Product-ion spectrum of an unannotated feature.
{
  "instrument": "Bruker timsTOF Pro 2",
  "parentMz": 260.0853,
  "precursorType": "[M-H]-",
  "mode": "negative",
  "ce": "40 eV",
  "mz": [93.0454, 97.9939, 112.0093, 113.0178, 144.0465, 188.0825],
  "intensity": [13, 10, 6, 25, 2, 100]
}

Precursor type [M-H]-; M(neutral) = 260.0853 + 1.0073 = 261.0926 Da.
20 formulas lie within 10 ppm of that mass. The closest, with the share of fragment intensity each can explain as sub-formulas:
C11H17FNO3P -1.7 ppm, 100%
C14H16NO2P +2.7 ppm, 100%
C13H15N3OS -3.9 ppm, 100%
C8H13ClFN7 +8.0 ppm, 100%
Both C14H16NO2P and C13H15N3OS rationalize the MS/MS pattern to the same extent, and the correct formula is C13H15N3OS (-3.9 ppm, RDBE 8).
Fragment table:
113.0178 C4H5N2S-, loss of C9H9NO
112.0093 C4H4N2S-, loss of C9H10NO
97.9939 C3H2N2S-, loss of C10H12NO
Putative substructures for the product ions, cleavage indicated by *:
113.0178 *Nc1nc(C)cs1
112.0093 *Nc1nc(C)cs1
97.9939 *Nc1nc(*)cs1
It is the C13H15N3OS compound drawn as Cc1csc(NC(=O)CC(C)c2ccncc2)n1.
